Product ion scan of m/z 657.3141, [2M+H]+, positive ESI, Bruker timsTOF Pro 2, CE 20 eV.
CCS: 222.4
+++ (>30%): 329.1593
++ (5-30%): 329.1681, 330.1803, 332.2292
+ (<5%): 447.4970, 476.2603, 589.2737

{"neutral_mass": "328.1535", "formula": "C17H20N4O3", "fragments": "329.1593 C17H21N4O3+"}
